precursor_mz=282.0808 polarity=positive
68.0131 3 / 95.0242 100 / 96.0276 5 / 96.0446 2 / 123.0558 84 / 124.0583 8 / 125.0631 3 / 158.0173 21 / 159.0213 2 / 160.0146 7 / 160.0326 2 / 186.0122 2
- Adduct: [M+H]+
- Suggest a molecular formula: C13H13ClFN3O
- Which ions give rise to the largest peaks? 158.0173 C7H6ClFN+; 123.0558 C6H7N2O+; 95.0242 C4H3N2O+
- Give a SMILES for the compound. CCn1cc(C(=O)N(C)c2ccc(F)c(Cl)c2)cn1
- Which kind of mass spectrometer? Bruker timsTOF Pro 2
- Energy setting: 40 eV
- Collision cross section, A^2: 160.2
